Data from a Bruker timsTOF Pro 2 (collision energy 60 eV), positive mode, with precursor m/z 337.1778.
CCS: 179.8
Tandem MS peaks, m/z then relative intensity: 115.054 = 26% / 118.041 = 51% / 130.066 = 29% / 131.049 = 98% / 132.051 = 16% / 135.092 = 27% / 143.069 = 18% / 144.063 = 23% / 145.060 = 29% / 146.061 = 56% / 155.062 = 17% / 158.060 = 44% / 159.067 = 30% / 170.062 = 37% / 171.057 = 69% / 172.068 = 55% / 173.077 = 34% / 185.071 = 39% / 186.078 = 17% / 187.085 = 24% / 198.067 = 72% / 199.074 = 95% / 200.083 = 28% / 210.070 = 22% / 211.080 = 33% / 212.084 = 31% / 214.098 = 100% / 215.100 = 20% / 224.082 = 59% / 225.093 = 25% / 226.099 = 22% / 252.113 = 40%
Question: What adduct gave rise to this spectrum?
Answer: [M+H]+
Question: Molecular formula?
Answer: C18H20N6O
Question: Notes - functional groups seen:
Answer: methoxy, benzene ring, piperidine
Question: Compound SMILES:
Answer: COc1ccccc1-c1ccc(N2CCC(n3ccnn3)CC2)nn1
